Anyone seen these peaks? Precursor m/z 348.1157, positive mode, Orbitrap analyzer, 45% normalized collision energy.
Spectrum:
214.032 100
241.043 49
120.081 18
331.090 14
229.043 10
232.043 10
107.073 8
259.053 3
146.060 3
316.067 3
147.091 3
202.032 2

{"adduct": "[M+H]+", "formula": "C20H17N3OS", "groups": "aniline nitrogen; benzene ring; thiophene; pyrimidine", "smiles": "C(Nc1cccc(C)c1)c1nc2scc(-c3ccccc3)c2c(=O)[nH]1"}
